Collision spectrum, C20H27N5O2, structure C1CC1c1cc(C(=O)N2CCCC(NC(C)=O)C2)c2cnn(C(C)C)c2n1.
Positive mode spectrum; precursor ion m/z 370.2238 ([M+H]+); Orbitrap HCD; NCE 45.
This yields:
84.081:57 126.091:8 158.071:20 160.087:5 163.098:11 186.066:80 191.129:5 200.118:100 228.113:95 269.140:40 286.167:7 311.187:7
